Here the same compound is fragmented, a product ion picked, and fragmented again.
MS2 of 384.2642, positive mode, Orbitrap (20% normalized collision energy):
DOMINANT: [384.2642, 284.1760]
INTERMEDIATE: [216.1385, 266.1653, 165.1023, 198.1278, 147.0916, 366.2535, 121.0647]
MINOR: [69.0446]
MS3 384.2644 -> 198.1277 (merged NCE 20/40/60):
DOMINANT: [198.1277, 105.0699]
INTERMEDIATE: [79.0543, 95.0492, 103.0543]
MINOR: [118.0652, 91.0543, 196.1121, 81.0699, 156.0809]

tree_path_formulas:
C23H34N3O2+ -(C9H18N2O2)-> C14H16N+
adduct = [M+H]+
formula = C23H33N3O2
smiles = OC1CC(Cn2cccn2)CC1NCc1ccccc1COC1CCCCC1
